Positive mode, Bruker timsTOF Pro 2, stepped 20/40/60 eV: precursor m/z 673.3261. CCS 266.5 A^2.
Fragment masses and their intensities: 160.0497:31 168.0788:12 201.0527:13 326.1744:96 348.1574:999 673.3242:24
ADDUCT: [2M+Na]+
FORMULA: C20H23NO3
FRAGMENTS: 348.1574 C20H23NNaO3+, 160.0497 C8H9NaO2+
SMILES: COc1cc(C)ccc1OCC(=O)N1c2ccccc2CCC1C
